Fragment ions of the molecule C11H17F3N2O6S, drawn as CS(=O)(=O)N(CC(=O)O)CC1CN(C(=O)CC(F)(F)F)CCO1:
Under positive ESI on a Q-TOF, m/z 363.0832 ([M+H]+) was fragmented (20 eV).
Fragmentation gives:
strong (>30%): 122.0276 [C3H8NO2S+] 317.0784 [C10H16F3N2O4S+] 363.0844 [C11H18F3N2O6S+]
medium (5-30%): 208.0581 [C8H9F3NO2+] 210.0731 [C8H11F3NO2+] 319.0775
weak (<5%): 124.0232 154.0476 [C5H7F3NO+]
